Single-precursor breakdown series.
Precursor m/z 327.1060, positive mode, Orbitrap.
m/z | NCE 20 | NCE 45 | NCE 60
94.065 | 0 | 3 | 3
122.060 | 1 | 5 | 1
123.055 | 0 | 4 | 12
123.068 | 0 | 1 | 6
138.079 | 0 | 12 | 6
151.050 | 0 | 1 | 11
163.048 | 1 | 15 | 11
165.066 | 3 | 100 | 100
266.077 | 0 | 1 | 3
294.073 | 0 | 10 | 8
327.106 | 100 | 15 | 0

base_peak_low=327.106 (C14H14F3N4O2+); base_peak_high=165.066 (C8H9N2O2+)
Anyone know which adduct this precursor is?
[M+H]+
Top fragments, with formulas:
294.073 C13H9F3N4O+, 165.066 C8H9N2O2+, 163.048 C6H6F3N2+, 151.050 C7H7N2O2+, 138.079 C7H10N2O+, 123.055 C6H7N2O+
Formula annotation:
C14H13F3N4O2
Putative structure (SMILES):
COc1cc(CNC(=O)c2cc(C(F)(F)F)nc(C)n2)ccn1
